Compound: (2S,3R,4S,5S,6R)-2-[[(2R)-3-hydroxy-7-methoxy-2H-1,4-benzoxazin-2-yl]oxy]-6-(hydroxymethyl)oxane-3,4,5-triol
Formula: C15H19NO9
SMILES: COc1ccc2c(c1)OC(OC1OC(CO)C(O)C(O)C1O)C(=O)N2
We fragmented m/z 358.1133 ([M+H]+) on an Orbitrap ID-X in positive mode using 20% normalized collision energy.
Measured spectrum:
(150.0550,33) "C8H8NO2+"; (178.0503,1000) "C9H8NO3+"; (196.0609,167) "C9H10NO4+"
